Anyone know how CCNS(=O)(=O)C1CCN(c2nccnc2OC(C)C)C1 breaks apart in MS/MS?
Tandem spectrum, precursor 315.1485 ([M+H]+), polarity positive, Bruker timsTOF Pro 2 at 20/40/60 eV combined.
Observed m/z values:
**Big peaks (above 30% of base peak)** 164.083 [C8H10N3O+] 273.102 [C10H17N4O3S+] 315.150 [C13H23N4O3S+]
**Mid-size peaks (5-30%)** 119.061 [C7H7N2+] 124.051 [C5H6N3O+] 135.056 [C7H7N2O+] 147.057 [C5H11N2OS+] 149.059 206.130 [C11H16N3O+] 228.045 [C8H10N3O3S+]
**Small peaks (below 5%)** 95.025 [C4H3N2O+] 97.041 [C4H5N2O+] 270.092 [C11H16N3O3S+]
CCS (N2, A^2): 169.8
